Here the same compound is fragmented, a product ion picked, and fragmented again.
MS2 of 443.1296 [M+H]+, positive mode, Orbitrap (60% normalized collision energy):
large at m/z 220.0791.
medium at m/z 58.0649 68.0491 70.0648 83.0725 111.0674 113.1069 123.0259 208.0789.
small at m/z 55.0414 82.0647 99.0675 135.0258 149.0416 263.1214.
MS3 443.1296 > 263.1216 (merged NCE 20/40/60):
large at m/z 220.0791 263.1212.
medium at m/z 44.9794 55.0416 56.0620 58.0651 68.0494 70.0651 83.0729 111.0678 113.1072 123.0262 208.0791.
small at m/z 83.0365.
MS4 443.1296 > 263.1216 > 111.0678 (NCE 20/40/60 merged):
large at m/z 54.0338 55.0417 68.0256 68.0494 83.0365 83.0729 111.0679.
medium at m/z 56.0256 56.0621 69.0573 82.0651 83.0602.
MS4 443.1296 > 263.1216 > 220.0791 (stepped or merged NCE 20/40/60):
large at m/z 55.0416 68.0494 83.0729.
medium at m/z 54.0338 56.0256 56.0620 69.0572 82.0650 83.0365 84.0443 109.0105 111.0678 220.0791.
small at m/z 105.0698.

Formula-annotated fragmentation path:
C22H24ClN4O2S+ -(C8H5ClN2O)-> C14H19N2OS+ -(C8H10NS)-> C6H9NO+
C22H24ClN4O2S+ -(C8H5ClN2O)-> C14H19N2OS+ -(C2H5N)-> C12H14NOS+
Formula	C22H23ClN4O2S
Smiles	O=C(CSc1ccccc1)N1CCCN(Cc2nc(-c3ccc(Cl)cc3)no2)CC1
Name	1-(4-{[3-(4-CHLOROPHENYL)-1,2,4-OXADIAZOL-5-YL]METHYL}-1,4-DIAZEPAN-1-YL)-2-(PHENYLSULFANYL)ETHAN-1-ONE
